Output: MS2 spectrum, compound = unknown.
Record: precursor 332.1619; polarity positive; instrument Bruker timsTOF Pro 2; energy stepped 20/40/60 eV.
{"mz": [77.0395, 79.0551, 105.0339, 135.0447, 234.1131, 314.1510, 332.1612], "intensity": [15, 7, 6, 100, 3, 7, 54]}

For [M+H]+ the neutral molecule weighs 332.1619 - 1.0073 = 331.1546.
43 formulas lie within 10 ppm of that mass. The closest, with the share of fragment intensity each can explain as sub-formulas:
C14H22FN3O5 +0.8 ppm, 100%
C10H21N9O2S +2.2 ppm, 100%
C17H21N3O4 +4.3 ppm, 100%
Equal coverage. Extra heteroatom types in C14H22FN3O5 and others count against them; C17H21N3O4 stands (+4.3 ppm, RDBE 9).
Interpretation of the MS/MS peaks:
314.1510 C17H20N3O3+, loss of water (H2O)
234.1131 C13H16NO3+, loss of C4H6N2O
135.0447 C8H7O2+, loss of C9H15N3O2
105.0339 C7H5O+, loss of C10H17N3O3
79.0551 C6H7+, loss of C11H15N3O4
77.0395 C6H5+, loss of C11H17N3O4; phenyl
Suggested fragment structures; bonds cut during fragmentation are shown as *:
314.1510 *C1(Cc2nc(C)no2)CCCN(Cc2cccc3c2OCO3)C1
234.1131 *C1(O)CCCN(Cc2cccc3c2OCO3)C1
135.0447 *Cc1cccc2c1OCO2
Spectrum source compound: Cc1noc(CC2(O)CCCN(Cc3cccc4c3OCO4)C2)n1, C17H21N3O4.
